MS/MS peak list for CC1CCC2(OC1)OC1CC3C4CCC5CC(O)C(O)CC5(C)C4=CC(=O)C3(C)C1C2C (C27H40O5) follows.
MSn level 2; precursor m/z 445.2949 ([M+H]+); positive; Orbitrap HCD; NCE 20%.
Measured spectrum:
[331.2269: 871 C21H31O3+; 409.2740: 171 C27H37O3+; 427.2852: 557 C27H39O4+; 445.2959: 999 C27H41O5+]
